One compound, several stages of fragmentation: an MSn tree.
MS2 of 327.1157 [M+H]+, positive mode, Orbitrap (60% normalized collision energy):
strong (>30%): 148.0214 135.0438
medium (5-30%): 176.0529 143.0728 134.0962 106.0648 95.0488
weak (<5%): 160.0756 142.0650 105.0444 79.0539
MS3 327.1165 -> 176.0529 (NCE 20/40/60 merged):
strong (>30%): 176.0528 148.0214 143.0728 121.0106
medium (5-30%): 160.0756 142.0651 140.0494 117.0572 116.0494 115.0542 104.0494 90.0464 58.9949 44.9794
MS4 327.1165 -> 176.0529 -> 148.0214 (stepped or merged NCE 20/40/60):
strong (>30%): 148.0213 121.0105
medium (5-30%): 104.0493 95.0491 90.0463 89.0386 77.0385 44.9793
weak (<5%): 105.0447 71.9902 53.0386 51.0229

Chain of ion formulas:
C18H19N2O2S+ -(C8H9NO2)-> C10H10NS+ -(C2H4)-> C8H6NS+
Question: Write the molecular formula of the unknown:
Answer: C18H18N2O2S
Question: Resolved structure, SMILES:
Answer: COc1ccccc1C(=O)NC(=S)N1CCCc2ccccc21
